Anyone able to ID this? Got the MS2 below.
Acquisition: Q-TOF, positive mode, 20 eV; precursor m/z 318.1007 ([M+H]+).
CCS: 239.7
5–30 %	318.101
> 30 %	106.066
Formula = C16H16ClN3O2
Smiles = O=C(NCCc1ccncc1)NC1COc2cccc(Cl)c21
